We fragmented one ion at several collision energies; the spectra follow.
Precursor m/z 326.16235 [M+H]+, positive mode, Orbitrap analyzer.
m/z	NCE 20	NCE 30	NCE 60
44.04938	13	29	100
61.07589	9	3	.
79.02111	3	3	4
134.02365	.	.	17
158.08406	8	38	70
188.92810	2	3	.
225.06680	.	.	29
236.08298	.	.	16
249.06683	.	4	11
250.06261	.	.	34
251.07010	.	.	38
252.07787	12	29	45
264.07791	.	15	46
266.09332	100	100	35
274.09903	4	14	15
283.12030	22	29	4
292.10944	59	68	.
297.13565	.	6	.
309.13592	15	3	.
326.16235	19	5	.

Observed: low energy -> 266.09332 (C15H12N3O2+) base peak; high energy -> 44.04938 (C2H6N+) base peak.
fragments	309.13592 C17H17N4O2+, 292.10944 C17H14N3O2+, 283.12030 C15H15N4O2+, 274.09903 C17H12N3O+, 266.09332 C15H12N3O2+, 264.07791 C15H10N3O2+, 252.07787 C14H10N3O2+, 251.07010 C14H9N3O2+
formula	C17H19N5O2
class	Isoquinoline quinones
smiles	NCCNc1ccc(NCCN)c2c1C(=O)c1ccncc1C2=O
name	Pixantrone
